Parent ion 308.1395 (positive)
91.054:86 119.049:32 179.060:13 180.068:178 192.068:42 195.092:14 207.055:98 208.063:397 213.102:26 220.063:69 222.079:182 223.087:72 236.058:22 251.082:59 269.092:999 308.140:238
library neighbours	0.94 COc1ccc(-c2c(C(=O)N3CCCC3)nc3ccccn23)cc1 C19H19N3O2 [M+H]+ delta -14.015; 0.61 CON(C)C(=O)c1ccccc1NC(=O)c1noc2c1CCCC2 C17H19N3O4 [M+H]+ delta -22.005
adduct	[M+H]+
candidate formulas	C18H17N3O2 (+0.5 ppm), C10H18F5N3O2 (+1.0 ppm), C12H23Cl2N5 (-2.7 ppm); 17 CHNOPSFCl formulas within 5 ppm
formula	C18H17N3O2
precursor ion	C18H18N3O2+
fragments	222.079 C14H10N2O+, 208.063 C13H8N2O+, 180.068 C12H8N2+
smiles	COc1ccc(-c2c(C(=O)NC3CC3)nc3ccccn23)cc1
instrument	Orbitrap ID-X
collision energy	merged NCE 20/30/60
